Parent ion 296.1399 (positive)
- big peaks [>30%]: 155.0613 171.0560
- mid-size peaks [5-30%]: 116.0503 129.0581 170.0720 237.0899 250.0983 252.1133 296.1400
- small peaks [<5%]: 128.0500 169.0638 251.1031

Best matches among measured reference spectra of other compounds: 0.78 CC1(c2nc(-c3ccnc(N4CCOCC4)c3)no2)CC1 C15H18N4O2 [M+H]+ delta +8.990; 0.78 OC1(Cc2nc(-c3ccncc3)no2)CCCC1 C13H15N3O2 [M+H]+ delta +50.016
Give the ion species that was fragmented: [M+H]+
Formula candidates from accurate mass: C10H17N9S (-0.5 ppm), C17H17N3O2 (+1.9 ppm), C14H18FN3O3 (-2.0 ppm), C9H18F5N3O2 (+2.4 ppm), C9H21N5O4S (+4.1 ppm); 23 CHNOPSFCl formulas within 10 ppm
Empirical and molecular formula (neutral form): C17H17N3O2
Which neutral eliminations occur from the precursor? C2H6O (ethanol) to 250.0983
Assigned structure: CCOCC1(c2nc(-c3cccc4ncccc34)no2)CC1
MS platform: Bruker timsTOF Pro 2
Collision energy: 40 eV
CCS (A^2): 175.8
